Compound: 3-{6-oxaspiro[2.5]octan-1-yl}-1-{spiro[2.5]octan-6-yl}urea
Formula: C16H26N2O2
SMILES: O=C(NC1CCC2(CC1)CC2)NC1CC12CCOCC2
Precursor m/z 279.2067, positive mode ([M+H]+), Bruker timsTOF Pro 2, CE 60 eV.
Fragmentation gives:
• 65.0382 → 11;
• 67.0545 → 47;
• 68.0496 → 8;
• 69.0340 → 7;
• 77.0390 → 100;
• 79.0544 → 72;
• 80.0501 → 19;
• 81.0703 → 91;
• 82.0656 → 42;
• 83.0496 → 18;
• 83.0855 → 4;
• 91.0546 → 72;
• 93.0709 → 26;
• 94.0661 → 41;
• 95.0731 → 31;
• 107.0854 → 7;
• 108.0811 → 8;
• 109.1012 → 10;
• 110.0969 → 24;
• 111.0813 → 41
CCS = 172.1
